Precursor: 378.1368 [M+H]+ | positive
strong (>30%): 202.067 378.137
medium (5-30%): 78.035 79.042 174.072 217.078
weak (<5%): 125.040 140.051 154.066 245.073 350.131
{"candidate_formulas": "C20H16FN5O2 (+1.9 ppm), C10H22F3N7OS2 (+4.2 ppm), C21H25Cl2NO (-4.8 ppm), C15H25ClN3O4P (+6.4 ppm), C17H17F6N3 (-8.3 ppm); 102 CHNOPSFCl formulas within 10 ppm", "formula": "C20H16FN5O2", "fragments": "217.078 C12H10FN2O+; 202.067 C12H9FNO+; 174.072 C11H9FN+", "smiles": "O=C(Cn1nnc2ccccc21)NCc1ccc(Oc2cccnc2)c(F)c1", "instrument": "Bruker timsTOF Pro 2", "collision_energy": "20/40/60 eV combined", "ccs": "179.3"}
